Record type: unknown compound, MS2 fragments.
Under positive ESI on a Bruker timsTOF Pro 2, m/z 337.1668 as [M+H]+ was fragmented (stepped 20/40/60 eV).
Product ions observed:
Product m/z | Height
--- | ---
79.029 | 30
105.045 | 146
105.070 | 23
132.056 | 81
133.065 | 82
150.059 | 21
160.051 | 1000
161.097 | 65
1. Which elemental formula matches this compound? C19H20N4O2
2. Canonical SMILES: CCOc1ccc(C2CC2NC(=O)c2c(C)nn3cccnc23)cc1
